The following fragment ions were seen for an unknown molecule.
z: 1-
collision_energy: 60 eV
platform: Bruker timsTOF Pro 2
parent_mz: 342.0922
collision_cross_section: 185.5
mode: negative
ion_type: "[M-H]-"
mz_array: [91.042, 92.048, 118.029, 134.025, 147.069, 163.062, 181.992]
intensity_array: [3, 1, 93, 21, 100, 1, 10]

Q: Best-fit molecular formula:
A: C17H17N3O3S
Q: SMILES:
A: CCC(=O)Nc1ccc(S(=O)(=O)Nc2ccc(CC#N)cc2)cc1
